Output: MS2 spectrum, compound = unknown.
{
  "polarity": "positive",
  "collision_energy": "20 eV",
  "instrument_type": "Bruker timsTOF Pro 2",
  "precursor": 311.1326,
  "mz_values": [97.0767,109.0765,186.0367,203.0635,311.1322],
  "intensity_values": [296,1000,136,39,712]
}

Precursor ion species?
[M+H]+
Deduce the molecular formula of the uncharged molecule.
C14H16F2N4O2
Please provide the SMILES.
O(CC(F)F)c1ncccc1C(=O)NCc1c(C)n[nH]c1C
